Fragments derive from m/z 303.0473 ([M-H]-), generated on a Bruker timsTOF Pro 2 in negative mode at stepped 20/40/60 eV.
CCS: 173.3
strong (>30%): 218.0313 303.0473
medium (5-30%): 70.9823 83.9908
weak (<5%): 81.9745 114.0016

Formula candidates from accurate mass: C11H16N2O4S2 (-1.9 ppm), C19H9FO3 (+3.3 ppm), C11H19ClF2OS2 (+3.9 ppm), C8H17FN2O5S2 (-5.6 ppm), C9H15F3N2O2S2 (+6.2 ppm); 71 CHNOPSFCl formulas within 10 ppm
Give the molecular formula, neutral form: C11H16N2O4S2
Precursor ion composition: C11H15N2O4S2-
Connectivity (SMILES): CCC1(CNS(=O)(=O)c2csnc2C(=O)OC)CC1
What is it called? methyl 4-{[(1-ethylcyclopropyl)methyl]sulfamoyl}-1,2-thiazole-3-carboxylate
